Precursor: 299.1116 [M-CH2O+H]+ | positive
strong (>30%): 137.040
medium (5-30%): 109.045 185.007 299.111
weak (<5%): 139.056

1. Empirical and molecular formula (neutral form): C16H21FO4S
2. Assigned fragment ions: 185.007 C8H6FO2S+; 137.040 C8H6FO+; 109.045 C7H6F+
3. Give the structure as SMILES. S(=O)(=O)(Cc1cc(F)cc2c1OCOC2)CC1CCCCC1
4. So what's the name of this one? 8-(cyclohexylmethanesulfonylmethyl)-6-fluoro-2,4-dihydro-1,3-benzodioxine
5. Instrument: Bruker timsTOF Pro 2
6. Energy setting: 20 eV
7. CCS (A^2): 183.8
